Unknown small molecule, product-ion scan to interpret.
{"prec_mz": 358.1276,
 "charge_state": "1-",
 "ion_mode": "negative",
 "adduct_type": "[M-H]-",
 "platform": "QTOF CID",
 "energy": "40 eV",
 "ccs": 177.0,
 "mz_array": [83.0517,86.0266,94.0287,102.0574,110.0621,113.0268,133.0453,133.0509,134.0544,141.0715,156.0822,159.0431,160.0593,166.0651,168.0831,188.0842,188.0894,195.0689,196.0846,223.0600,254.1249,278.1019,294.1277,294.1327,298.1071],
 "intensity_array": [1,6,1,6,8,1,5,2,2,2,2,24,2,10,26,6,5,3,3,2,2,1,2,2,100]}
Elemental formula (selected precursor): C17H19F3NO4-
Main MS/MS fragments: 298.1071 C15H15F3NO2-; 166.0651 C12H8N-; 159.0431 C8H6F3-; 133.0453 C9H6F-; 102.0574 C4H8NO2-; 86.0266 C3H4NO2-
Suggest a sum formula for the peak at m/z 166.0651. C12H8N-
Which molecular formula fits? C17H20F3NO4
From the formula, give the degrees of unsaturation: 7
Which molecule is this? 2-methoxy-2-methyl-2-({2-[2-(trifluoromethyl)phenyl]cyclopentyl}carbamoyl)acetic acid
Resolved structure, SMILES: c1cccc(C(F)(F)F)c1C1CCCC1NC(=O)C(C)(OC)C(=O)O
